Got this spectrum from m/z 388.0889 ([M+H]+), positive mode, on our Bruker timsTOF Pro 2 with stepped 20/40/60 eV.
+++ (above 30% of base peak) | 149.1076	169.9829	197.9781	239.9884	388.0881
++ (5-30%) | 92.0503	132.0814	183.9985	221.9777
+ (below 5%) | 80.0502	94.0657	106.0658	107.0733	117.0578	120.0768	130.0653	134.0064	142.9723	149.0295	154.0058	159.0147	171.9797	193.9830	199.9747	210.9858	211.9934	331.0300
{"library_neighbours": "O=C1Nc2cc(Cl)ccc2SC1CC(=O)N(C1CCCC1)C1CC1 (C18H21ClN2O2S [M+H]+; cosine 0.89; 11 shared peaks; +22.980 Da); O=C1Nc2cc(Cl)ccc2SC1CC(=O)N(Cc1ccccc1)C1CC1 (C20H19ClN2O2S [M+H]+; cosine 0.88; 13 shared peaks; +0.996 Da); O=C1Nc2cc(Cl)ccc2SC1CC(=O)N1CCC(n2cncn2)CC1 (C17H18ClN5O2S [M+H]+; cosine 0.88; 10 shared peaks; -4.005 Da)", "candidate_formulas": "C19H18ClN3O2S (+2.1 ppm), C16H14ClN7O3 (-7.9 ppm), C11H11F2N9O5 (-9.0 ppm); 162 CHNOPSFCl formulas within 10 ppm", "formula": "C19H18ClN3O2S", "fragments": "239.9884 C10H7ClNO2S+; 221.9777 C10H5ClNOS+; 197.9781 C8H5ClNOS+; 183.9985 C8H7ClNS+; 169.9829 C7H5ClNS+; 149.1076 C9H13N2+; 132.0814 C9H10N+; 92.0503 C6H6N+", "smiles": "O=C1Nc2cc(Cl)ccc2SC1CC(=O)N(Cc1cccnc1)C1CC1"}
